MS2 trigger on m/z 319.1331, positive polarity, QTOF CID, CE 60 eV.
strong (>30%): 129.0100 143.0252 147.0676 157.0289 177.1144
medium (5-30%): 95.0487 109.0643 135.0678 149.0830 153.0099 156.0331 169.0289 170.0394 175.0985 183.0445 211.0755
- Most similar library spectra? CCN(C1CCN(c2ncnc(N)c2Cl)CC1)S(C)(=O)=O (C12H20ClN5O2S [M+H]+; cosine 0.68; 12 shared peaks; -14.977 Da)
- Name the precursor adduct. [M+H]+
- What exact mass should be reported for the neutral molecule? 318.1247
- Formula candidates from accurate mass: C14H18N6OS (-1.4 ppm), C8H21Cl2FN8 (+2.5 ppm), C16H19ClN4O (+3.4 ppm), C16H18F4O2 (+4.8 ppm), C13H22F4O2S (-5.8 ppm); 54 CHNOPSFCl formulas within 10 ppm
- Write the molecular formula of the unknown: C16H19ClN4O
- Identify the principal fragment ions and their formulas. 177.1144 C9H13N4+, 169.0289 C6H6ClN4+, 157.0289 C5H6ClN4+
- Structure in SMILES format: Cc1ccc(OC2CCN(c3ncnc(N)c3Cl)CC2)cc1
